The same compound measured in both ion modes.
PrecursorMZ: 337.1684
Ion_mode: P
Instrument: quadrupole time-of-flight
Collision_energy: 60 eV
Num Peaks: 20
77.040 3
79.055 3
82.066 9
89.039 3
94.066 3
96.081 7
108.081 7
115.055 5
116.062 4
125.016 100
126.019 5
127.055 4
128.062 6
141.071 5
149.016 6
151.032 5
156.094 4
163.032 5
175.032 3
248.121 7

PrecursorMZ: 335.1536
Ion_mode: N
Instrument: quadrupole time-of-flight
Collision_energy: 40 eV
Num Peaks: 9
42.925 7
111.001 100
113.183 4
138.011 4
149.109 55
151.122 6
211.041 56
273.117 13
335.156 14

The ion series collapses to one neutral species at 336.1611 from 337.1684 as [M+H]+; 336.1609 from 335.1536 as [M-H]-.
formula: C18H25ClN2O2
fragments: from the [M-H]- precursor, 273.117 C16H18ClN2-, 211.041 C10H10ClNO2-, 149.109 C9H13N2-, 138.011 C7H5ClN-, 111.001 C6H4Cl-
smiles: CC(O)C(=O)NC(c1ccc(Cl)cc1)C1CC2CCC(C1)N2C
